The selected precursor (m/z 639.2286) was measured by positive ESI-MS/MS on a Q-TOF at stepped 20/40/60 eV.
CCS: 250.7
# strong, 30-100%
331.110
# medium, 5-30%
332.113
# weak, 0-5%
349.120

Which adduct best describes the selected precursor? [2M+Na]+
What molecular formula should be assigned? C15H20N2O3S
